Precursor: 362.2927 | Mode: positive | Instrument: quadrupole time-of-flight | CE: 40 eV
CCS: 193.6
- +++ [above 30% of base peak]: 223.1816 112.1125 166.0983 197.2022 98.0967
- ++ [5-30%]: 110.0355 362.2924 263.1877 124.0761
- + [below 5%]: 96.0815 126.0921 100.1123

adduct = [M+H]+
formula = C20H35N5O
name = 3-[(4-methylpiperidin-1-yl)methyl]-N-[1-(2-methylpropyl)-1H-pyrazol-4-yl]piperidine-1-carboxamide
smiles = CC(C)Cn1cc(NC(=O)N2CCCC(CN3CCC(C)CC3)C2)cn1
